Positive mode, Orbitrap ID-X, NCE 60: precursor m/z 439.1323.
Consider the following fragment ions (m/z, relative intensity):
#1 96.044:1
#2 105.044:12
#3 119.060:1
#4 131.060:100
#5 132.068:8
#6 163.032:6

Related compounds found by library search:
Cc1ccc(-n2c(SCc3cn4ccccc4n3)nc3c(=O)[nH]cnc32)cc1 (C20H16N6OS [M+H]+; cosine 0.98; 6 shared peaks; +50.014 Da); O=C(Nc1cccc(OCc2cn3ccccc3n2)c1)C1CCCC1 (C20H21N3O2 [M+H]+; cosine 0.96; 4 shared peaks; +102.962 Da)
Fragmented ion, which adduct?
[M+H]+
Neutral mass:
438.1263
What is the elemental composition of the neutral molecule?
C24H18N6OS
MS2 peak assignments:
163.032 C8H7N2S+; 132.068 C8H8N2+; 131.060 C8H7N2+
Give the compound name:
3-[({IMIDAZO[1,2-A]PYRIDIN-2-YL}METHYL)SULFANYL]-5-(4-METHOXYPHENYL)-[1,2,4]TRIAZOLO[4,3-C]QUINAZOLINE
Give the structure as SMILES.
n1c(CSc2nnc3c4ccccc4nc(-c4ccc(OC)cc4)n23)cn2ccccc12
